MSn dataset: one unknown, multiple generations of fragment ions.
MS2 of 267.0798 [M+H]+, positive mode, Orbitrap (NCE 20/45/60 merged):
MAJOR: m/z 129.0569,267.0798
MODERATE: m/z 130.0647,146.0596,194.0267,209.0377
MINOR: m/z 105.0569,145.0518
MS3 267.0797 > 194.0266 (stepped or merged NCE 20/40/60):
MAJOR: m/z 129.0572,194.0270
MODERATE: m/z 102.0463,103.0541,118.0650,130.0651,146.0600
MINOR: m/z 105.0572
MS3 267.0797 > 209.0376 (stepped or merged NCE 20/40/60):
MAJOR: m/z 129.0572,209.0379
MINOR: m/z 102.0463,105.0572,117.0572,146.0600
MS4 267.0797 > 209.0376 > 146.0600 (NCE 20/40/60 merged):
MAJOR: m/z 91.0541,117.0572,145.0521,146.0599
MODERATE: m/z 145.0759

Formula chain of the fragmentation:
C12H15N2O3S+ -(C3H7NO)-> C9H8NO2S+
C12H15N2O3S+ -(C3H6O)-> C9H9N2O2S+
Composition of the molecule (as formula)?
C12H14N2O3S
Elucidated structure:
COCCNS(=O)(=O)c1cccc2cnccc12
